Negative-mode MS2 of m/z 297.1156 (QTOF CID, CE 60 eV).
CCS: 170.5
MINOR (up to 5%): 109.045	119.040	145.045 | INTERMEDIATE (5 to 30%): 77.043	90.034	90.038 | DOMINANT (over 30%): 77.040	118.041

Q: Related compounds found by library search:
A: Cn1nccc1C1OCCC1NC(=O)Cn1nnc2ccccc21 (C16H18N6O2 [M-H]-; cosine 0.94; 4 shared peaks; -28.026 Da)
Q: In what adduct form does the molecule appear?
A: [M-H]-
Q: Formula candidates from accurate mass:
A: C9H23N4O3PS (+0.1 ppm), C16H15FN4O (-0.4 ppm), C15H22O4S (-3.4 ppm), C11H24ClN2O3P (+5.3 ppm); 32 CHNOPSFCl formulas within 10 ppm
Q: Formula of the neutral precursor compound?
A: C16H15FN4O
Q: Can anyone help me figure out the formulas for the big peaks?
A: 118.041 C6H4N3-; 77.040 C6H5-
Q: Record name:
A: 2-(1H-1,2,3-benzotriazol-1-yl)-N-[2-(3-fluorophenyl)ethyl]acetamide
Q: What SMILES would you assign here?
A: O=C(Cn1nnc2ccccc21)NCCc1cccc(F)c1
